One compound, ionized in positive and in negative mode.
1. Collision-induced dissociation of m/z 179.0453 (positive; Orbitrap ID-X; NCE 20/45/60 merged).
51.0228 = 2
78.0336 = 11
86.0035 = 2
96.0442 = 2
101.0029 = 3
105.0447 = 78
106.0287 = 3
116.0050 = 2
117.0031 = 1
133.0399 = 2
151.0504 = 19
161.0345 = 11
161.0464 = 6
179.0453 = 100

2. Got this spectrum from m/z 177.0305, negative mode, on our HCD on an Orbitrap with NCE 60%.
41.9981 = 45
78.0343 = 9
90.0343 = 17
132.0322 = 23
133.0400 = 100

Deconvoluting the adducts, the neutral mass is 178.0380 from 179.0453 as [M+H]+; 178.0378 from 177.0305 as [M-H]-.
1. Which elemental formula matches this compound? C8H6N2O3
2. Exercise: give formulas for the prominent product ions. from the [M+H]+ precursor, 161.0345 C8H5N2O2+, 151.0504 C7H7N2O2+, 105.0447 C6H5N2+
3. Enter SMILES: O=C(O)c1cccc2[nH]c(=O)[nH]c12
